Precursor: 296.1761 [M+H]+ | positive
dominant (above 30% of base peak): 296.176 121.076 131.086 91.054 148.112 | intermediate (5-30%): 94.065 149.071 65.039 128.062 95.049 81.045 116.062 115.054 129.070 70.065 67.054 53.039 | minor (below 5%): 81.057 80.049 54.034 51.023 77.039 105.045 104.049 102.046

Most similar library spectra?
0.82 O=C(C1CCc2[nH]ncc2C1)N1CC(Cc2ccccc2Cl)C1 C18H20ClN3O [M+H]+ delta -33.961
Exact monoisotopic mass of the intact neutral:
295.1685
Suggest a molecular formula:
C18H21N3O
Can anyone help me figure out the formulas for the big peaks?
148.112 C10H14N+, 131.086 C10H11+, 121.076 C7H9N2+, 94.065 C6H8N+, 91.054 C7H7+
Moieties:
amide; benzene ring; pyrrolidine; pyrazole
Proposed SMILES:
O=C(C1CCc2[nH]ncc2C1)N1CCCC1c1ccccc1
Instrument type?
Orbitrap ID-X, MSn scans merged into one pseudo-MS2
Collision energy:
merged NCE 20/30/40/60
